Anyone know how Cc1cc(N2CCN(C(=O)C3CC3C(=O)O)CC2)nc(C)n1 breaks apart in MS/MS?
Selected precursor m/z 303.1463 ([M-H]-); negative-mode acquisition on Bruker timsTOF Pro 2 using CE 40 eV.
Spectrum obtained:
83.051 <234> C5H7O-
110.061 <1000> C6H8NO-
121.077 <336> C7H9N2-
122.072 <470> C6H8N3-
136.088 <101> C7H10N3-
148.088 <964> C8H10N3-
190.099 <45> C10H12N3O-
191.130 <193> C10H15N4-
